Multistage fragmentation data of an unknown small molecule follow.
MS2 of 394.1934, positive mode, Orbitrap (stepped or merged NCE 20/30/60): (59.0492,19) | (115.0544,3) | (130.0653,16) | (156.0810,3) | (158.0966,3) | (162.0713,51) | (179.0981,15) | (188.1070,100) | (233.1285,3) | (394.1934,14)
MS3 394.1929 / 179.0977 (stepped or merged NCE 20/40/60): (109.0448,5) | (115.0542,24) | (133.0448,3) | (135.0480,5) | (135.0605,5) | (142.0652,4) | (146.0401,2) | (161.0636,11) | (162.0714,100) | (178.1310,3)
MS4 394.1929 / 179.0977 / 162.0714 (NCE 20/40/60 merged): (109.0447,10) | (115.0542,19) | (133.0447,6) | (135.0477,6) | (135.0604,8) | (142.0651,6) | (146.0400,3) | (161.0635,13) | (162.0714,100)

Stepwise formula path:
C23H25FN3O2+, minus C13H13NO2 gives C10H12FN2+, minus H3N gives C10H9FN+
1. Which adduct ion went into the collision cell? [M+H]+
2. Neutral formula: C23H24FN3O2
3. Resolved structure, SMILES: COCCn1cc(CC(=O)NCCc2c[nH]c3ccc(F)cc23)c2ccccc21
